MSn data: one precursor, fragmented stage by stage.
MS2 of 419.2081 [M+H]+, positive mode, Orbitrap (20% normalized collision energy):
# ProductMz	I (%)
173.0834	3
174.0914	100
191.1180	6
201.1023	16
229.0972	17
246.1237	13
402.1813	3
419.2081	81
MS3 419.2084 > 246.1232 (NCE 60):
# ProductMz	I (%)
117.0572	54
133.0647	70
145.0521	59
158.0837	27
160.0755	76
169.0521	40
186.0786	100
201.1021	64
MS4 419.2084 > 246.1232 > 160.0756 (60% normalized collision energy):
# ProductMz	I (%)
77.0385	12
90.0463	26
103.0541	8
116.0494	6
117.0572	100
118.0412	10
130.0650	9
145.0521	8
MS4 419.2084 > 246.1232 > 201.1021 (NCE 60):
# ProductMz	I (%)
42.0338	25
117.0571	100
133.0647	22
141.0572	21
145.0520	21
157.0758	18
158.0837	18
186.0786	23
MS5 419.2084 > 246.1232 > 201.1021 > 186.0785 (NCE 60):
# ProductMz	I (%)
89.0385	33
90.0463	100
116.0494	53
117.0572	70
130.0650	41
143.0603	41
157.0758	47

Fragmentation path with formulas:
C24H27N4O3+ -(C11H11NO)-> C13H16N3O2+ -(C3H6N2O)-> C10H10NO+
C24H27N4O3+ -(C11H11NO)-> C13H16N3O2+ -(CH3NO)-> C12H13N2O+ -(CH3)-> C11H10N2O+
1. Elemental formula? C24H26N4O3
2. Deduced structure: COc1ccc(-c2n[nH]c(C)c2CC(=O)NCCc2c[nH]c3ccc(OC)cc23)cc1
